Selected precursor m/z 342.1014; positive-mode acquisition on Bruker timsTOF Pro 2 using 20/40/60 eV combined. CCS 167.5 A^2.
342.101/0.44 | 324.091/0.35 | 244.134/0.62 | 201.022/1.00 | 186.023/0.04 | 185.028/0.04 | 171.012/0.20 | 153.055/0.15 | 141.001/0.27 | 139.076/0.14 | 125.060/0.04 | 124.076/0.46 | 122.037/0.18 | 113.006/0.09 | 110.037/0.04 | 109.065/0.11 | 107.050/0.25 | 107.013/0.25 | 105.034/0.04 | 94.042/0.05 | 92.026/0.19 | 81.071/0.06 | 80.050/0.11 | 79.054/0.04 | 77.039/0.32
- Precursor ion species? [M+H]+
- what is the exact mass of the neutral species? 341.0933
- Formula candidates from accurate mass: C12H20FNO7S (-1.0 ppm), C12H21Cl2F4NO (+1.4 ppm), C15H19NO6S (+2.4 ppm), C13H13F6N3O (-6.3 ppm), C11H12F5N5O2 (+8.8 ppm); 77 CHNOPSFCl formulas within 10 ppm
- Formula: C15H19NO6S
- Diagnostic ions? 77.039 = phenyl
- Unsaturation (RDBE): 7
- Which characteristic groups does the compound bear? carboxylic acid, methoxy, sulfonamide, benzene ring, pyrrolidine
- Inferred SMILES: c1ccc(OC)c(S(=O)(=O)N2C3CCC2C(C(=O)O)C3)c1OC
